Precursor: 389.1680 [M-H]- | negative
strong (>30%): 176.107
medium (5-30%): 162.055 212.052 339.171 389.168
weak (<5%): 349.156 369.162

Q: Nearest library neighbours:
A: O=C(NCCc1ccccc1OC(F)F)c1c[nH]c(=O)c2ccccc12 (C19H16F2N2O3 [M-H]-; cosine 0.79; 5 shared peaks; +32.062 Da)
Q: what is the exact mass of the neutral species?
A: 390.1755
Q: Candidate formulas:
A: C21H24F2N2O3 (-0.6 ppm), C15H25F2N6O2P (+2.1 ppm), C16H33ClF2N2S2 (+2.8 ppm), C14H29F3N4OS2 (+4.6 ppm), C18H31ClF4S (-4.7 ppm); 52 CHNOPSFCl formulas within 5 ppm
Q: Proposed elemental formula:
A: C21H24F2N2O3
Q: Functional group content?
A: phenol, urea, benzene ring, piperidine
Q: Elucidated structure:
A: CC(NC(=O)N1CCC(c2ccc(O)cc2)CC1)c1cccc(OC(F)F)c1
Q: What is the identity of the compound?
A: N-{1-[3-(difluoromethoxy)phenyl]ethyl}-4-(4-hydroxyphenyl)piperidine-1-carboxamide
Q: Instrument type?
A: Orbitrap ID-X
Q: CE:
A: 30% (normalized)
